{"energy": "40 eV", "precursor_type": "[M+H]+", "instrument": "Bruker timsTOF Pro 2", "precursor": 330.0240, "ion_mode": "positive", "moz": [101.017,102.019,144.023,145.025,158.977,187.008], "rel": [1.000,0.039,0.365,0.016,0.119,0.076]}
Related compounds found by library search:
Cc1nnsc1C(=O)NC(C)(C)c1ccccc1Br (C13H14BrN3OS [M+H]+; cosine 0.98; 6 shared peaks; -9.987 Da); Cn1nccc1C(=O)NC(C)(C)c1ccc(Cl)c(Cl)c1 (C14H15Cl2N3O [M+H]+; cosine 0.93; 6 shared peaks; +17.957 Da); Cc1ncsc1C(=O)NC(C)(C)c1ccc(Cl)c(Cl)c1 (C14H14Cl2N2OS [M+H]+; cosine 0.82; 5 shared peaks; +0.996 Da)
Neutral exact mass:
329.0156
Which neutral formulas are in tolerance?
C13H13Cl2N3OS (+3.3 ppm), C14H11ClF2NO2P (-5.1 ppm), C13H4FN5O5 (-8.9 ppm), C9H13FNO7PS (+10.0 ppm); 88 CHNOPSFCl formulas within 10 ppm
Molecular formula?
C13H13Cl2N3OS
Which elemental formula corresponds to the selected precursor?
C13H14Cl2N3OS+
Fragment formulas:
187.008 C9H9Cl2+; 144.023 C4H6N3OS+; 101.017 C3H5N2S+
Single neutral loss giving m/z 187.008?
C4H5N3OS
What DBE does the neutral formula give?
8
Deduced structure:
Cc1nnsc1C(=O)NC(C)(C)c1ccc(Cl)c(Cl)c1
